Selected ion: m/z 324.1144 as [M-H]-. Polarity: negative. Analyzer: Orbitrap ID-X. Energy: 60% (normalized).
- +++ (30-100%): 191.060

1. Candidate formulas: C21H15N3O (+0.5 ppm), C15H20ClF4N (-1.1 ppm), C11H21F5NO2P (-4.1 ppm), C12H21ClF5NO (-4.6 ppm); 23 CHNOPSFCl formulas within 5 ppm
2. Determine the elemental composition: C21H15N3O
3. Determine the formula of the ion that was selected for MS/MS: C21H14N3O-
4. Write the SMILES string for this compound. Cc1ccccc1NC(=O)c1cc(C#N)c2c3ccccc3ccn12
